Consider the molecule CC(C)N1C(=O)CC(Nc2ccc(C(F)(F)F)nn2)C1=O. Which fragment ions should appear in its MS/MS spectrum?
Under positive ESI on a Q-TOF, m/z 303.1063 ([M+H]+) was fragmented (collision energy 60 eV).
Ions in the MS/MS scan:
intense [> 30 %]: m/z 80.014 116.031 164.043 144.037 98.024 68.995
moderate [5–30 %]: m/z 188.043 89.020 174.028 70.029 79.030 95.030 168.037 190.059 147.017 216.039
